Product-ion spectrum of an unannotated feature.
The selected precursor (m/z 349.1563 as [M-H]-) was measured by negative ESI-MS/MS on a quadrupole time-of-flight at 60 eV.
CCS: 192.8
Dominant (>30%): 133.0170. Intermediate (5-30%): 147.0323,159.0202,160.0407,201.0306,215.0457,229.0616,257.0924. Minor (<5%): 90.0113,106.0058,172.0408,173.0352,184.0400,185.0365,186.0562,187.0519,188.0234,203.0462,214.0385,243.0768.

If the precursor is [M-H]-, then M = 349.1563 + 1.0073 = 350.1636 Da.
Candidates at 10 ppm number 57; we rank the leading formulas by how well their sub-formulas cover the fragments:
C14H22N8OS -0.4 ppm, 100%
C15H28Cl2N4O -1.3 ppm, 100%
C21H22N2O3 +1.5 ppm, 100%
Equal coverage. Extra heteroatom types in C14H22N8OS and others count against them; C21H22N2O3 stands (+1.5 ppm, RDBE 12).
Annotated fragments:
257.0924 C14H13N2O3-, loss of toluene (C7H8)
229.0616 C12H9N2O3-, loss of C9H12
215.0457 C11H7N2O3-, loss of C10H14
201.0306 C10H5N2O3-, loss of C11H16
159.0202 C8H3N2O2-, loss of C13H18O
133.0170 C7H3NO2-, loss of C14H18NO
Annotation: O=C(c1ccc2oc(=O)[nH]c2c1)N(Cc1ccccc1)C1CCCCC1, C21H22N2O3
